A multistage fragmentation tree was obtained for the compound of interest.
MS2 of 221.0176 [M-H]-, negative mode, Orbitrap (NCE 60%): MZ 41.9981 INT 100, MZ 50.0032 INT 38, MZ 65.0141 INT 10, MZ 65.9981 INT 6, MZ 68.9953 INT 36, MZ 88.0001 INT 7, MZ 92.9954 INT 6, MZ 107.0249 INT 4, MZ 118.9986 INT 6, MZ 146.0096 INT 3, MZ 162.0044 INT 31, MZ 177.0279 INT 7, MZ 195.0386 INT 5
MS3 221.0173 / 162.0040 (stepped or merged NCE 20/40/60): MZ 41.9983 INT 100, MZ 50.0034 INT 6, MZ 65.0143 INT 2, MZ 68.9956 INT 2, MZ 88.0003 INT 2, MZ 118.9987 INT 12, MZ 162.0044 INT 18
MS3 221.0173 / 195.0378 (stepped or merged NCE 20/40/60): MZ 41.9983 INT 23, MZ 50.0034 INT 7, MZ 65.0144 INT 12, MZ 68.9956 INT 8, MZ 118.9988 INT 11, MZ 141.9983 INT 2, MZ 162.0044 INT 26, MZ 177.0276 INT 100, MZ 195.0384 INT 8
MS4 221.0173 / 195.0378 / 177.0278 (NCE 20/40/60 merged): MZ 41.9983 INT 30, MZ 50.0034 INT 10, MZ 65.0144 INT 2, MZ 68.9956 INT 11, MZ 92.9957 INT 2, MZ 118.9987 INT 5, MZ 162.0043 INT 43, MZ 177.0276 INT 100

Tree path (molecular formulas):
C7H4F3N2O3-, minus C2H3O2 gives C5HF3N2O-
1. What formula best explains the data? C7H5F3N2O3
2. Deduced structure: COc1ncc(C(=O)O)c(C(F)(F)F)n1
3. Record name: 2-METHOXY-4-(TRIFLUOROMETHYL)PYRIMIDINE-5-CARBOXYLIC ACID
